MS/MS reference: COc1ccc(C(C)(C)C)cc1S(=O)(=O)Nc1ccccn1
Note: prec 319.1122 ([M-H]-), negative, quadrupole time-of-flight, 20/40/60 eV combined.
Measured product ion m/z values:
91.0306 39
93.0498 3
158.0612 11
174.0916 9
207.0946 3
255.1511 20
287.0868 22
319.1141 100
